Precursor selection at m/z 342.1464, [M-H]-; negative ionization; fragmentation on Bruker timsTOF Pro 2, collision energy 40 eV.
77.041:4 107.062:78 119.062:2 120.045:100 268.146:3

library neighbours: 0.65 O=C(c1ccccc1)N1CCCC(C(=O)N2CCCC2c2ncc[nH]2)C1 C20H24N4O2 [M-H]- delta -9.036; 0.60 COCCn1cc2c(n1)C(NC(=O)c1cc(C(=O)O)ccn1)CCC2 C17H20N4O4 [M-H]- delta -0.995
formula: C18H21N3O4
smiles: c1cc(C2OCCC2CNC(=O)c2cccc(C(=O)O)c2)n(CC)n1
